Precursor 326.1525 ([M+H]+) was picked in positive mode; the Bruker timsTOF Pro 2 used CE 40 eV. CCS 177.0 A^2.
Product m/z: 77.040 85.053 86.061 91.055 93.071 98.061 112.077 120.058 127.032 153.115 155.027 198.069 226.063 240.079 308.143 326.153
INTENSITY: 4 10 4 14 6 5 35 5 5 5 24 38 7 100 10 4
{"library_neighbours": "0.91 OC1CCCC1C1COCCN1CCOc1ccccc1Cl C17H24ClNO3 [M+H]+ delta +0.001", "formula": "C17H24ClNO3", "fragments": "240.079 C12H15ClNO2+; 198.069 C10H13ClNO+; 155.027 C8H8ClO+; 112.077 C6H10NO+; 91.055 C7H7+", "rdbe": "6", "name": "2-{4-[2-(3-chlorophenoxy)ethyl]morpholin-3-yl}cyclopentan-1-ol", "smiles": "OC1CCCC1C1COCCN1CCOc1cccc(Cl)c1"}
